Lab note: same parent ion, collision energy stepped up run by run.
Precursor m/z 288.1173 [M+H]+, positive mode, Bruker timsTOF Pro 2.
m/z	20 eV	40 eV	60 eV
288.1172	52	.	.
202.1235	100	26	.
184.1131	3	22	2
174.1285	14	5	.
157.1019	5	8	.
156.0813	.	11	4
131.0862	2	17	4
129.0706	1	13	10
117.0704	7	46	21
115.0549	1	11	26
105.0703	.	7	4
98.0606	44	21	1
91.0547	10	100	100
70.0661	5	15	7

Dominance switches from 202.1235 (C13H16NO+) to 91.0547 (C7H7+) across the collision energy range.
1. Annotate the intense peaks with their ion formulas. 202.1235 C13H16NO+; 184.1131 C13H14N+; 174.1285 C12H16N+; 156.0813 C11H10N+; 131.0862 C10H11+; 129.0706 C10H9+; 117.0704 C9H9+; 115.0549 C9H7+
2. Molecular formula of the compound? C15H17N3OS
3. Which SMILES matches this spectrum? n1cc(C(=O)N2CCCC2CCc2ccccc2)sn1
